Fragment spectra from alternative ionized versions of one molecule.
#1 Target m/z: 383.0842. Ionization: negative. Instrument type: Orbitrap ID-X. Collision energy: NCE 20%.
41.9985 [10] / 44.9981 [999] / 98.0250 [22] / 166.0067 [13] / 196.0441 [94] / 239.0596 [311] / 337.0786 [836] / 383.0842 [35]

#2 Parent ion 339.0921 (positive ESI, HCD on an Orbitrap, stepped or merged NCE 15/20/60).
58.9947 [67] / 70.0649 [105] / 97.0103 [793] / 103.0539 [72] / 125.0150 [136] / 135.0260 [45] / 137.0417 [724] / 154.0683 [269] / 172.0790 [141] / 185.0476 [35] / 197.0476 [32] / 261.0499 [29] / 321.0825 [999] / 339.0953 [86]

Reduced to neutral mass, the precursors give 338.0860 from 383.0842 as [M+HCOO]-, 338.0848 from 339.0921 as [M+H]+.
FORMULA: C16H19ClN2O2S
FRAGMENTS: from the [M+H]+ precursor, 321.0825 C16H18ClN2OS+; 172.0790 C8H14NOS+; 154.0683 C8H12NS+; 137.0417 C8H9S+; 97.0103 C5H5S+
SMILES: CC(O)(CNC(=O)NCc1ccc(Cl)cc1)Cc1ccsc1
